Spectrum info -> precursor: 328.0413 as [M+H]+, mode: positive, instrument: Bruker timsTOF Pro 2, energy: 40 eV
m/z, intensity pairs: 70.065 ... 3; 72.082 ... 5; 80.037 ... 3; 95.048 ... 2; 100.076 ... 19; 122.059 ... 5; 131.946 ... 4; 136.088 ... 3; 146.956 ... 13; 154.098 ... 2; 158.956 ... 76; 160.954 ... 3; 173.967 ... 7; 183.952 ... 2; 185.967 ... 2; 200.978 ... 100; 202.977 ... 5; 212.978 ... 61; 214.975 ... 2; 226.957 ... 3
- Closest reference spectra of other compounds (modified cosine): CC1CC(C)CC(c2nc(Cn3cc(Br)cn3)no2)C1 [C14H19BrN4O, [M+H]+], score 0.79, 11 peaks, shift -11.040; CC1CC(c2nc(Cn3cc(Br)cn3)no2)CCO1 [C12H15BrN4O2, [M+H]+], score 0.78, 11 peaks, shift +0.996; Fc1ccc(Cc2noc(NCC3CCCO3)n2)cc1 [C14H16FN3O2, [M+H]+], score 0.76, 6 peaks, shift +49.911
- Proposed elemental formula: C11H14BrN5O2
- What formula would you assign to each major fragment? 212.978 C6H6BrN4+, 200.978 C5H6BrN4+, 158.956 C4H4BrN2+, 146.956 C3H4BrN2+, 100.076 C5H10NO+
- Tentative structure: CC1CNCC(c2nc(Cn3cc(Br)cn3)no2)O1
